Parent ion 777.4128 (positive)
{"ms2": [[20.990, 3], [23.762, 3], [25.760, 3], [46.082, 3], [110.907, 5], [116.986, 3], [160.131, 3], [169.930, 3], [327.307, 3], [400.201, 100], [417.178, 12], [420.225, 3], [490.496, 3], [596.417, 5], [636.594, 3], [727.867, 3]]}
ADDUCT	[2M+Na]+
FORMULA	C23H27N3O2
GROUPS	amide; aniline nitrogen; benzene ring; piperidine
SMILES	C(C)(=O)NC1CCCN(C(=O)CN2CCc3c(-c4ccccc4)cccc32)C1
INSTRUMENT	Bruker timsTOF Pro 2
COLLISION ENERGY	20/40/60 eV combined
CCS	264.0
